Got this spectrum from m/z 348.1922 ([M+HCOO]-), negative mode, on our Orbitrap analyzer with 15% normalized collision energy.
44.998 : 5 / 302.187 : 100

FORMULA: C17H25N3O2
NEUTRAL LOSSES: CH2O2 (formic acid from the adduct) to 302.187
CLASS: Phenylpropanoids and polyketides / Coumarins and derivatives
GROUPS: secondary amine; tertiary amine; benzene ring
NAME: 4-[(3-{[3-(dimethylamino)propyl]amino}propyl)amino]-2H-chromen-2-one
SMILES: CN(C)CCCNCCCNc1cc(=O)oc2ccccc12
